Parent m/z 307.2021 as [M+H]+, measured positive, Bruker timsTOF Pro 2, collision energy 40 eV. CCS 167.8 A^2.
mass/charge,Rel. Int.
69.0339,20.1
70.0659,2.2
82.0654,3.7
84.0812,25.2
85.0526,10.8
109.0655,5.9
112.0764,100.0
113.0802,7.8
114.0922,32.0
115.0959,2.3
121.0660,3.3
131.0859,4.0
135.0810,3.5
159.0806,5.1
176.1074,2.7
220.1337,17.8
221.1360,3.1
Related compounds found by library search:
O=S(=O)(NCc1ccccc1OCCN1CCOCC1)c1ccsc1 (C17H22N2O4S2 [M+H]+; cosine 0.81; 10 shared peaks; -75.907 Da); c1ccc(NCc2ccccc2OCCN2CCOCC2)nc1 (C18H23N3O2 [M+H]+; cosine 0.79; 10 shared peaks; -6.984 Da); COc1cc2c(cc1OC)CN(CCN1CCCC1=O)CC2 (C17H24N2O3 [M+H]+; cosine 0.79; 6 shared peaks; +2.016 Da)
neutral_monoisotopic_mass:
306.1943
Formula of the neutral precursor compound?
C17H26N2O3
Anyone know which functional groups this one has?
amide; tertiary amine; benzene ring; morpholine
Canonical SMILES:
Cc1ccccc1OCCCC(=O)NCCN1CCOCC1
